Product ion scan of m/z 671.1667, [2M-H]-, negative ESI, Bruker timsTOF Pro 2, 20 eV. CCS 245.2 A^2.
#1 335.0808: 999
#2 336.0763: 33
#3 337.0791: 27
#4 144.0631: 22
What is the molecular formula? C16H17ClN2O4
Unsaturation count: 9
